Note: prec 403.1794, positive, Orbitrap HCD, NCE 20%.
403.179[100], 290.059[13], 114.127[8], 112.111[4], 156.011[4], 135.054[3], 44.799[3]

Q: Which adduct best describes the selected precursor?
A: [M+H]+
Q: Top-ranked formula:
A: C20H26N4O3S
Q: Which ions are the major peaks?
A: 290.059 C13H12N3O3S+; 114.127 C7H16N+; 112.111 C7H14N+
Q: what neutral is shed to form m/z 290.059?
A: C7H15N
Q: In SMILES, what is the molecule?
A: CC1CC(C)CN(S(=O)(=O)c2ccc(NC(=O)NCc3cccnc3)cc2)C1
